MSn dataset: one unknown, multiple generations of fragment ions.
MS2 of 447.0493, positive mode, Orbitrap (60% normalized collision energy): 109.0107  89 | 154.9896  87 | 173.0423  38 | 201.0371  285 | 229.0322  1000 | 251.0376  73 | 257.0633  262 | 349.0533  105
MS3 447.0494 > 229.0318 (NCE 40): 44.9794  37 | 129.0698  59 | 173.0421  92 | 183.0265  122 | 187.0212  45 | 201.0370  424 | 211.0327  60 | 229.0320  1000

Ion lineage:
C22H20ClO4S2+ -(C9H11ClO2S)-> C13H9O2S+
Q: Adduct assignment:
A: [M+H]+
Q: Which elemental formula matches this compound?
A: C22H19ClO4S2
Q: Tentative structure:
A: CS(=O)(=O)c1ccc(C(=O)C2=C(Sc3ccccc3)C3CCC(C3)C2=O)c(Cl)c1
Q: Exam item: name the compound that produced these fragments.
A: Benzobicyclon
